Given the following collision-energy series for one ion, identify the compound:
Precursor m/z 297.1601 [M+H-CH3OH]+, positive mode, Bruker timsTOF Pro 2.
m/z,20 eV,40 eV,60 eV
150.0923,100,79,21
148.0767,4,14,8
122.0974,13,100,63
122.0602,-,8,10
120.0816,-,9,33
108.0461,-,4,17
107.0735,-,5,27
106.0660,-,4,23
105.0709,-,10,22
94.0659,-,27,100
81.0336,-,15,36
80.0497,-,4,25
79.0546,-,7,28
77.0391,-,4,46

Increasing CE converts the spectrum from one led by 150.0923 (C9H12NO+) to one led by 94.0659 (C6H8N+).
Question: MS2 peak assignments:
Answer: 150.0923 C9H12NO+; 148.0767 C9H10NO+; 122.0974 C8H12N+; 122.0602 C7H8NO+; 120.0816 C8H10N+; 108.0461 C6H6NO+; 107.0735 C7H9N+; 106.0660 C7H8N+
Question: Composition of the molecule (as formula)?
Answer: C19H24N2O3
Question: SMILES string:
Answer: O=C(NCCc1ccccc1)N1CCCC1c1ccc(COC)o1
